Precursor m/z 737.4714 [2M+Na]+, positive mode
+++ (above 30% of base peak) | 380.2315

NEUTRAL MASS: 357.2416
FORMULA: C21H31N3O2
INSTRUMENT: Bruker timsTOF Pro 2
COLLISION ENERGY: 40 eV
CCS: 273.8
